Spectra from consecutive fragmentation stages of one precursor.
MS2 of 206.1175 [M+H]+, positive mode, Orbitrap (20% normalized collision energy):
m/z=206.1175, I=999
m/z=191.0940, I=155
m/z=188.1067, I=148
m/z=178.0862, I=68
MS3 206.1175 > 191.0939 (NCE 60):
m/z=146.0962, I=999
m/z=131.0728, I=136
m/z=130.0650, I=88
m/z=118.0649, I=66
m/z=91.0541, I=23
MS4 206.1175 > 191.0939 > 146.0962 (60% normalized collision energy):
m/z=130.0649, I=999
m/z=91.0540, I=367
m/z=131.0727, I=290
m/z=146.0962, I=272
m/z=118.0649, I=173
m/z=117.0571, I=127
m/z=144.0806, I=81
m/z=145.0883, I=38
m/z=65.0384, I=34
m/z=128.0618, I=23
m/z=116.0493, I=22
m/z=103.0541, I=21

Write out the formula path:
C12H16NO2+ -(CH3)-> C11H13NO2+ -(CHO2)-> C10H12N+
Identify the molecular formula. C12H15NO2
Molecular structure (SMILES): CN1CCCc2cc(CC(=O)O)ccc21
Can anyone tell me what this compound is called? 2-(1-methyl-1,2,3,4-tetrahydroquinolin-6-yl)acetic acid
